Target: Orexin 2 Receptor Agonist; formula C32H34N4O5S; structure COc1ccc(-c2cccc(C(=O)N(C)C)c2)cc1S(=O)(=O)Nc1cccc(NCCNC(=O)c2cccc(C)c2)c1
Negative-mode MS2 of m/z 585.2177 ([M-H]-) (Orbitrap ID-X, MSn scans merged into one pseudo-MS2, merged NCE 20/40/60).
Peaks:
41.998,6
107.061,15
134.061,5
160.077,9
224.107,5
358.155,16
422.116,7
585.216,100
